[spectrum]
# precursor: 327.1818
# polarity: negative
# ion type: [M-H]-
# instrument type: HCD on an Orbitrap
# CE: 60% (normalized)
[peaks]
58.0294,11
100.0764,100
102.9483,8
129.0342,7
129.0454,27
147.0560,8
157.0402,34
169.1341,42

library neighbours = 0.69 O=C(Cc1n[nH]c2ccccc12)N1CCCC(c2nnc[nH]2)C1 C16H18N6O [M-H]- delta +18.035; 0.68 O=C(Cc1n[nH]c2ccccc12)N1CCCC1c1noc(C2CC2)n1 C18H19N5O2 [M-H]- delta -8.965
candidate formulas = C15H28ClF3N2 (-0.7 ppm), C18H32OS2 (-1.2 ppm), C18H24N4O2 (-2.6 ppm), C9H26FN8O2P (-2.9 ppm), C11H24N10S (-4.7 ppm); 17 CHNOPSFCl formulas within 5 ppm
formula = C18H24N4O2
precursor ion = C18H23N4O2-
groups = amide; benzene ring; piperidine; pyrazole
smiles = CCCNC(=O)C1CCCN(C(=O)Cc2ccc3cn[nH]c3c2)C1
